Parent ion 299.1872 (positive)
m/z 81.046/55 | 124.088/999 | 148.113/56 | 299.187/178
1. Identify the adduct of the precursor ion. [M+H]+
2. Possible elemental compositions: C17H22N4O (+1.9 ppm), C9H26N6O3S (+4.1 ppm), C16H27ClN2O (-4.3 ppm), C16H26O5 (+6.4 ppm), C14H28F2O2S (+7.1 ppm); 18 CHNOPSFCl formulas within 10 ppm
3. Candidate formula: C17H22N4O
4. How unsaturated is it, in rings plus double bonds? 9
5. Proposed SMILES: CC1CCc2ccccc2N1C(=O)CN(C)Cc1cc[nH]n1
6. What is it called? 1-(2-methyl-1,2,3,4-tetrahydroquinolin-1-yl)-2-{methyl[(1H-pyrazol-3-yl)methyl]amino}ethan-1-one
7. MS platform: Bruker timsTOF Pro 2
8. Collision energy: 20 eV
9. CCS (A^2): 172.8
